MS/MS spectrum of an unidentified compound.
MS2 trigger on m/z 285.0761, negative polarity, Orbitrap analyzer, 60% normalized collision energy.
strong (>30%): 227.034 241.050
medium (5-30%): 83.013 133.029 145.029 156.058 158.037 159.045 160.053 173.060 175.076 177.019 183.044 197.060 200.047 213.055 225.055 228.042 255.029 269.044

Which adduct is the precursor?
[M-H]-
What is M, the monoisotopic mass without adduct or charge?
286.0841
Can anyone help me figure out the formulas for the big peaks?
241.050 C14H9O4-, 228.042 C13H8O4-, 227.034 C13H7O4-, 200.047 C12H8O3-, 197.060 C13H9O2-, 183.044 C12H7O2-, 159.045 C10H7O2-, 158.037 C10H6O2-
Which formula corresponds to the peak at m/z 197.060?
C13H9O2-
Which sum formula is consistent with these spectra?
C16H14O5
RDBE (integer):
10
What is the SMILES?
COc1ccc(C2CC(=O)Oc3cc(O)cc(O)c32)cc1
Molecule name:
(4R)-5,7-dihydroxy-4-(4-methoxyphenyl)-3,4-dihydro-2H-1-benzopyran-2-one
